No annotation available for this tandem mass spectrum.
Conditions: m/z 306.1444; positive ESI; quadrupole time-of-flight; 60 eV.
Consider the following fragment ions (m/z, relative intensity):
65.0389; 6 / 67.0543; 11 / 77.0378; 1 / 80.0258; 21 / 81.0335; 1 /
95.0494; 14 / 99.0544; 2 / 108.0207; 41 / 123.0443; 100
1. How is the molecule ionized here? [M+H]+
2. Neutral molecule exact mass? 305.1376
3. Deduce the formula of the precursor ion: C15H20N3O4+
4. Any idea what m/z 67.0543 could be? C5H7+
5. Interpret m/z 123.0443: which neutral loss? C8H13N3O2
6. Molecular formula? C15H19N3O4
7. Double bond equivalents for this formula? 8
8. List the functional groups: amide, furan, pyrazole
9. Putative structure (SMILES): C(=O)(NC1COCC1Oc1cnn(C)c1)c1ccoc1CC
